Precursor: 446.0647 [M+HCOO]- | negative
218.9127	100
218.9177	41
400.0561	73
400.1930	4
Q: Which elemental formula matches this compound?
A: C17H24BrNO3S
Q: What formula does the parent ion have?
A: C18H25BrNO5S-
Q: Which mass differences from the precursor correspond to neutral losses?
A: CH2O2 (formic acid from the adduct) to 400.0561
Q: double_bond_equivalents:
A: 6
Q: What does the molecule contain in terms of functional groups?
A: amide, sulfone, benzene ring, aryl bromide
Q: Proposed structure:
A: CC1CCCC(NC(=O)C(C)CS(=O)(=O)c2ccc(Br)cc2)C1
Q: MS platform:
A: Bruker timsTOF Pro 2
Q: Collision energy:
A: 20 eV
Q: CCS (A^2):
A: 191.0
